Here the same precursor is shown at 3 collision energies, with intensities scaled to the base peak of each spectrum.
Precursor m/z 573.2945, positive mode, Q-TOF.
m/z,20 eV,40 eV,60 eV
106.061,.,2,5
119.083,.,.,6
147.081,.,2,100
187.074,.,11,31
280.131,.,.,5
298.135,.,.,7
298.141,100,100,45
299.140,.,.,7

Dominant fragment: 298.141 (C16H21NNaO3+) at low energy, 147.081 (C10H11O+) at high energy.
1. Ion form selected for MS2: [2M+Na]+
2. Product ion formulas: 298.141 C16H21NNaO3+, 147.081 C10H11O+
3. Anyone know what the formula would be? C16H21NO3
4. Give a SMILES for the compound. Cc1cc(C)c(C(=O)N2CCCCC2C(=O)O)c(C)c1
